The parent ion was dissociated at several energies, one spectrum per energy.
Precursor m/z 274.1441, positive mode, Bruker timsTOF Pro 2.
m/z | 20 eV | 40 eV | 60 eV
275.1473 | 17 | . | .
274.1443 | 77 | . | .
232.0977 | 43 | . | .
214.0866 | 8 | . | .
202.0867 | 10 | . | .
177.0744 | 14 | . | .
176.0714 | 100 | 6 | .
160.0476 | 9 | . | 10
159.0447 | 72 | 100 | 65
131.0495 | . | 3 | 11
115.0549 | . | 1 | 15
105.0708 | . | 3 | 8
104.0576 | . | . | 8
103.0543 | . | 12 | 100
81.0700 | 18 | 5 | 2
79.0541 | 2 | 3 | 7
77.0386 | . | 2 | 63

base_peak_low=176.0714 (C10H10NO2+); base_peak_high=103.0543 (C8H7+)
Adduct	[M+H]+
Fragments	232.0977 C13H14NO3+; 202.0867 C12H12NO2+; 176.0714 C10H10NO2+; 159.0447 C10H7O2+; 131.0495 C9H7O+; 115.0549 C9H7+; 103.0543 C8H7+; 81.0700 C6H9+
Formula	C16H19NO3
Name	3-methyl-N-(2-methyloxan-4-yl)-1-benzofuran-2-carboxamide
Smiles	Cc1c(C(=O)NC2CCOC(C)C2)oc2ccccc12
